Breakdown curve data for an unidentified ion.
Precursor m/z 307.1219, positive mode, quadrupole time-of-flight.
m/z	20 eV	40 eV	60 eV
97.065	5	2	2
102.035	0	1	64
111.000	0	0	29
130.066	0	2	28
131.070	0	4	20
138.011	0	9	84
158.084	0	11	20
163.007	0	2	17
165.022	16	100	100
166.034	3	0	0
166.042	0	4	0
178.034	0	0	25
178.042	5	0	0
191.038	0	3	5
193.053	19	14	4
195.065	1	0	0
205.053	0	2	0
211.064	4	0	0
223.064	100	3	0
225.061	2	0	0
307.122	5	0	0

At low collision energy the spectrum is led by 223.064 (C11H12ClN2O+); at high energy, 165.022 (C8H6ClN2+) takes over.
Ionized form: [M+H]+. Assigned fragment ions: 223.064 C11H12ClN2O+, 193.053 C10H10ClN2+, 165.022 C8H6ClN2+, 163.007 C8H4ClN2+, 158.084 C10H10N2+, 138.011 C7H5ClN+, 130.066 C9H8N+, 111.000 C6H4Cl+. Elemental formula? C16H19ClN2O2. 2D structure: CC1CN(c2c(Cl)cccc2C#N)CC2(CCCOC2)O1.
